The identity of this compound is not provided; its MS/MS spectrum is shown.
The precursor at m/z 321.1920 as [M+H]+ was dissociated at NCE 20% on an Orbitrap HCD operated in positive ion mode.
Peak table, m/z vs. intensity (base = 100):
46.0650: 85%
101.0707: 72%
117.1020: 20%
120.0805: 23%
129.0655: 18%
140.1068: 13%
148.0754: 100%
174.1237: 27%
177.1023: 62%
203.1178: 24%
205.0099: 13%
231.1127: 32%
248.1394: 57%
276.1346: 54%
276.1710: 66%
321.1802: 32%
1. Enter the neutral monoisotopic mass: 320.1848
2. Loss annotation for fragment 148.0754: C7H15N3O2
3. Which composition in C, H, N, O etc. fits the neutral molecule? C16H24N4O3
4. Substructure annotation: amide, secondary amine, benzene ring
5. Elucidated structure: CC(NC(=O)CNC(C)(C(N)=O)c1ccccc1)C(=O)N(C)C
